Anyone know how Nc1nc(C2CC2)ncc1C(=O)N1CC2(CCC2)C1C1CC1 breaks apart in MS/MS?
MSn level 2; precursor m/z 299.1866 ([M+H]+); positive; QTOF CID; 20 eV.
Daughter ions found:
S [above 30% of base peak] at m/z 299.1869 [C17H23N4O+] 191.0934 [C9H11N4O+].
M [5-30%] at m/z 179.0938 [C8H11N4O+] 162.0674 [C8H8N3O+].
W [below 5%] at m/z 189.0780 [C9H9N4O+] 164.0832 [C8H10N3O+] 121.1019 [C9H13+] 95.0244 93.0706 [C7H9+].
CCS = 176.3
